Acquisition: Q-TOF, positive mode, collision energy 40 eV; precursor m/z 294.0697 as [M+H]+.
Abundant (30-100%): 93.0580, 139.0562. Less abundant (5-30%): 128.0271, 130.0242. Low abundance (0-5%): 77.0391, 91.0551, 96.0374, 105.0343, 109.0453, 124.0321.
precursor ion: C15H14ClFNO2+
formula: C15H13ClFNO2
rdbe: 9
groups: amide; methoxy; benzene ring; aryl fluoride; aryl chloride
smiles: COc1ccc(CC(=O)Nc2cccc(Cl)c2)cc1F
